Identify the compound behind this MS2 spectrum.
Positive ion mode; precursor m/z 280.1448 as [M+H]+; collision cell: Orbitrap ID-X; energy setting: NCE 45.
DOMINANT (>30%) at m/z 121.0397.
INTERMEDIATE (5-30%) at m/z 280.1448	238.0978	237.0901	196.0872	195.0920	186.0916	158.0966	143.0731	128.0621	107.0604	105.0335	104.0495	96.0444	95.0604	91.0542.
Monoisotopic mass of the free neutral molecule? 279.1372. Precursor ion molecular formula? C17H18N3O+. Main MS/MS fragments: 238.0978 C14H12N3O+; 237.0901 C14H11N3O+; 121.0397 C6H5N2O+; 107.0604 C6H7N2+; 95.0604 C5H7N2+. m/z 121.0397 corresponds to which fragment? C6H5N2O+. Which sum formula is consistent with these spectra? C17H17N3O. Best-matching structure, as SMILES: CCCc1c(-c2ccccc2)[nH]n(-c2ccccn2)c1=O.
